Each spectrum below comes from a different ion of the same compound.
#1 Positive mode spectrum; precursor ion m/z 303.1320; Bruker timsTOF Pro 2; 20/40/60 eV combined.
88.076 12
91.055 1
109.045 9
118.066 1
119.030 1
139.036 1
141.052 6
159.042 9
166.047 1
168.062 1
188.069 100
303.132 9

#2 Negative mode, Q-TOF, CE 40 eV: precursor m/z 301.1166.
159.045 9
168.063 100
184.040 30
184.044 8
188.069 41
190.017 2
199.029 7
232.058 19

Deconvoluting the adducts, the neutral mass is 302.1247 from 303.1320 as [M+H]+, 302.1239 from 301.1166 as [M-H]-.
Formula: C14H17F3N2O2. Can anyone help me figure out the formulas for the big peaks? from the [M-H]- precursor, 188.069 C9H9F3N-; 168.063 C9H8F2N-. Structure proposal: Cc1ccc(C(F)(F)F)cc1NCC(=O)N1CCOCC1.
